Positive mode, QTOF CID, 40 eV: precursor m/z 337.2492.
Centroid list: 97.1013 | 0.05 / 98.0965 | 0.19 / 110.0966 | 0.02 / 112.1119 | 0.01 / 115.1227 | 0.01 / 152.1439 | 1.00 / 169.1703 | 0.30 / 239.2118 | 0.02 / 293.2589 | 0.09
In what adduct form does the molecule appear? [M+H]+. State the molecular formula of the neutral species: C19H32N2O3. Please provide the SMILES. O=C(O)C1(C(=O)NCC2CCN(CC3CC3)CC2)CCCCCC1.
